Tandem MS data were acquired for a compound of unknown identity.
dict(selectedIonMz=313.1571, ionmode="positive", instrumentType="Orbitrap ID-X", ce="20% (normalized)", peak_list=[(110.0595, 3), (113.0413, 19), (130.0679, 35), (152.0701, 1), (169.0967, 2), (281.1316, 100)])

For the [M+H]+ case the neutral comes to 313.1571 - 1.0073 = 312.1498 Da.
The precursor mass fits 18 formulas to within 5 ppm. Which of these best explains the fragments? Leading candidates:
C9H25N6O2PS +0.3 ppm, 37%
C8H21FN8O2S +1.9 ppm, 37%
C15H24N2O3S -3.0 ppm, 100%
C13H18F2N6O -3.8 ppm, 64%
C15H21F5O -4.6 ppm, 63%
The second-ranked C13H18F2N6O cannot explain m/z 130.0679, whereas C15H24N2O3S assigns it as C6H12NS+.
The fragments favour C15H24N2O3S (-3.0 ppm; RDBE 5).
Annotated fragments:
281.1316 C14H21N2O2S+, loss of methanol (CH4O)
130.0679 C6H12NS+, loss of C9H13NO3
113.0413 C6H9S+, loss of C9H16N2O3
We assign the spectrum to 3-(3,5-Dimethyl-1,2-oxazol-4-yl)-N-[(4-methoxythian-4-yl)methyl]propanamide, formula C15H24N2O3S, SMILES C1CSCCC1(CNC(=O)CCc1c(C)noc1C)OC.
